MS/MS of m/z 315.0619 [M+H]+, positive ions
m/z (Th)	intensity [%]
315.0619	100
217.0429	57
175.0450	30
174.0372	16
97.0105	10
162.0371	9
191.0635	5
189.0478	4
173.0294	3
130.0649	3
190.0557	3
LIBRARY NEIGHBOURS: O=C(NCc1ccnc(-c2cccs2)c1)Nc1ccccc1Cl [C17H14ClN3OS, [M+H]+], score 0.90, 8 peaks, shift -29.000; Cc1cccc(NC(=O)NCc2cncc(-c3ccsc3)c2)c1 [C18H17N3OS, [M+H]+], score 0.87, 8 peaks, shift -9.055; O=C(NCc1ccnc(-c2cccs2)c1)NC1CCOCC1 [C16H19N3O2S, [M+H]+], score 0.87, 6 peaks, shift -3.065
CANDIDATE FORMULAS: C16H14N2OS2 (-0.4 ppm), C14H15ClO6 (-3.5 ppm), C10H11ClF4N4O (-3.6 ppm); 40 CHNOPSFCl formulas within 5 ppm
FORMULA: C16H14N2OS2
FRAGMENTS: 217.0429 C11H9N2OS+; 191.0635 C10H11N2S+; 189.0478 C10H9N2S+; 175.0450 C10H9NS+; 174.0372 C10H8NS+; 173.0294 C10H7NS+; 162.0371 C9H8NS+; 97.0105 C5H5S+
GROUPS: amide; pyridine; thiophene
SMILES: O=C(Cc1ccsc1)NCc1ccnc(-c2cccs2)c1
INSTRUMENT: Orbitrap ID-X
COLLISION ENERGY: NCE 20/45/60 merged
